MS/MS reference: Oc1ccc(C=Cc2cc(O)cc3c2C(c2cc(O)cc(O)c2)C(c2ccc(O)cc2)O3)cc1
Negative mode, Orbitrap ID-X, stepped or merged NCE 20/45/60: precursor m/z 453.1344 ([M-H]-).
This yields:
(453.132,100) [C28H21O6-]
(93.034,27) [C6H5O-]
(225.055,25) [C14H9O3-]
(119.050,16) [C8H7O-]
(253.050,11) [C15H9O4-]
(226.063,10) [C14H10O3-]
(347.091,9) [C21H15O5-]
(197.060,8) [C13H9O2-]
